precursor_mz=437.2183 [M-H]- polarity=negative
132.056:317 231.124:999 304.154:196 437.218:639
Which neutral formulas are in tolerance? C19H39ClN4OS2 (+0.4 ppm), C24H30N4O4 (-2.6 ppm), C17H30ClF3N8 (+5.0 ppm); 59 CHNOPSFCl formulas within 5 ppm
Neutral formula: C24H30N4O4
Tentative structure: CCCC(NC(=O)Cc1ccc(OCC)c(OCC)c1)C(=O)Nc1nc2ccccc2[nH]1
Library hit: N-(1H-1,3-BENZODIAZOL-2-YL)-2-[2-(3,4-DIETHOXYPHENYL)ACETAMIDO]PENTANAMIDE
MS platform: Orbitrap ID-X
Energy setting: 20% (normalized)
